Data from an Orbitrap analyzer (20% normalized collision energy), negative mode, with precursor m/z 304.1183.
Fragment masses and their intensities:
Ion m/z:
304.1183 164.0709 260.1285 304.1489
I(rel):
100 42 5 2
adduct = [M-H]-
candidate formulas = C11H19F4NO4 (+1.8 ppm), C16H19NO5 (-2.4 ppm), C9H19N7O3S (-4.7 ppm); 13 CHNOPSFCl formulas within 5 ppm
formula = C16H19NO5
fragments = 260.1285 C15H18NO3-, 164.0709 C9H10NO2-
smiles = CCOC(=O)c1ccc(NC(=O)C2CCC(C(=O)O)C2)cc1
